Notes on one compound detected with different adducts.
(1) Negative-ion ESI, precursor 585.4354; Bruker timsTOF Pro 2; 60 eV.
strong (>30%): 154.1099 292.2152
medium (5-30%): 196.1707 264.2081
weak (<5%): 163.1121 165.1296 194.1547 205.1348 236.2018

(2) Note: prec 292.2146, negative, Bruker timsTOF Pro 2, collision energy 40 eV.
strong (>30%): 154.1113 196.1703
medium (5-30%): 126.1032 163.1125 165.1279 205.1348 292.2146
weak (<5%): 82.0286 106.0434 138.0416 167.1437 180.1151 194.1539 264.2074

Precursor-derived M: 293.2213 from 585.4354 as [2M-H]-; 293.2219 from 292.2146 as [M-H]-.
1. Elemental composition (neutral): C15H27N5O
2. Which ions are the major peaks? from the [M-H]- precursor, 196.1703 C12H22NO-; 194.1539 C12H20NO-; 165.1279 C11H17O-; 163.1125 C11H15O-; 154.1113 C6H12N5-
3. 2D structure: CC(C)N(CCc1nn[nH]n1)C(=O)C1CCCCCCC1
